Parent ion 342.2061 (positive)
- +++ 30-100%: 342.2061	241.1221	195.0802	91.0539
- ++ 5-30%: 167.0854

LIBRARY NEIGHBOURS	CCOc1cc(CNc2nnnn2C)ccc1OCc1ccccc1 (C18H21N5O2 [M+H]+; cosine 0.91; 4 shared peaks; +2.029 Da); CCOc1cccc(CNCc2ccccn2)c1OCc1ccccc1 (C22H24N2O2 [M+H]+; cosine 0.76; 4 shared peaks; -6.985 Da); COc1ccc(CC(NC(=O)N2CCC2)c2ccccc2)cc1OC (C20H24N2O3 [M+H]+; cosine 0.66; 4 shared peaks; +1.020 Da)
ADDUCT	[M+H]+
FORMULA	C21H27NO3
FRAGMENTS	241.1221 C16H17O2+, 195.0802 C14H11O+, 167.0854 C13H11+, 91.0539 C7H7+
RDBE	9
SMILES	C(C)Oc1cccc(CNCC2CCCO2)c1OCc1ccccc1
NAME	1-[2-(benzyloxy)-3-ethoxyphenyl]-N-(tetrahydrofuran-2-ylmethyl)methanamine
INSTRUMENT	Orbitrap ID-X
COLLISION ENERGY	NCE 20
